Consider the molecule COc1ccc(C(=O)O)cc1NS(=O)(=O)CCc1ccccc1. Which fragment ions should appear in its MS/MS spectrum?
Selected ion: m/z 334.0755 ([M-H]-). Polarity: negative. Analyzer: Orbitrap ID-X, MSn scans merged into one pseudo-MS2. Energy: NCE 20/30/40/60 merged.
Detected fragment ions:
334.0749	7 "C16H16NO5S-"
166.0504	53 "C8H8NO3-"
151.0273	71 "C7H5NO3-"
122.0612	37 "C7H8NO-"
107.0377	100 "C6H5NO-"
92.0501	2 "C6H6N-"
